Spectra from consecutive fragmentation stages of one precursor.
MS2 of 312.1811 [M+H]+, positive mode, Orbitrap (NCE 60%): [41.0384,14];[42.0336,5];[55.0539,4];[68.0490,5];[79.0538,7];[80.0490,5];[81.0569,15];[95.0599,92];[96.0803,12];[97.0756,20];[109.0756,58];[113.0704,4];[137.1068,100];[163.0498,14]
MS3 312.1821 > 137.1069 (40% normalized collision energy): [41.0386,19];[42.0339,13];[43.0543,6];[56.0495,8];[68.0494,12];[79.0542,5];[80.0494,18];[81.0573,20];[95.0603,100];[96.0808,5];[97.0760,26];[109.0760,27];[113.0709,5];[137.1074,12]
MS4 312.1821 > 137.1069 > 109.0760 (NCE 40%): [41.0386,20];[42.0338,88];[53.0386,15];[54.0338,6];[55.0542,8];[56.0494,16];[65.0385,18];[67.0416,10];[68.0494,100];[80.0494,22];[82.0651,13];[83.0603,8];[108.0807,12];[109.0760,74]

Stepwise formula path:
C17H22N5O+ -(C9H9N3O)-> C8H13N2+ -(C2H4)-> C6H9N2+
Suggest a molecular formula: C17H21N5O
Q: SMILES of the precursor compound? CCCn1nc(C)cc1CN(C)C(=O)c1cn2ccccc2n1
